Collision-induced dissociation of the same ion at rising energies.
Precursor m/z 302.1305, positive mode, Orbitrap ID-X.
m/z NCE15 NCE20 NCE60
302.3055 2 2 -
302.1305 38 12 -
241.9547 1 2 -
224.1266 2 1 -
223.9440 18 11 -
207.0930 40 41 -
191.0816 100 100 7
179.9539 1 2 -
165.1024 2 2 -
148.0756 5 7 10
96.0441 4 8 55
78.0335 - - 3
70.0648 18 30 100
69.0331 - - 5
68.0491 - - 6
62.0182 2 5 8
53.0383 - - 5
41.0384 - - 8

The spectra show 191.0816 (C10H11N2O2+) as the strongest signal at low energy, with 70.0648 (C4H8N+) taking its place at high energy.
Ionization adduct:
[M+H]+
For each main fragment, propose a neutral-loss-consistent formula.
207.0930 C11H12FN2O+; 191.0816 C10H11N2O2+; 96.0441 C5H6NO+; 70.0648 C4H8N+
Molecular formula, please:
C16H16FN3O2
SMILES:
O=C(Nc1ccc(F)cc1)N1CCC(Oc2ccccn2)C1
